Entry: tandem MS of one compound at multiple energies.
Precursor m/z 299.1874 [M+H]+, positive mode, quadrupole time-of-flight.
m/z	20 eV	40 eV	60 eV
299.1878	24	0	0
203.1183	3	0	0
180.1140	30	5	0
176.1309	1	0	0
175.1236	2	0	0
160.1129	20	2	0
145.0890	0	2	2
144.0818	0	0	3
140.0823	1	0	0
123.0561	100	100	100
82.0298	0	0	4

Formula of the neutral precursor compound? C17H22N4O
Connectivity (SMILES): Cc1nn(C)cc1C(=O)N1Cc2ccccc2N(C)CC1C
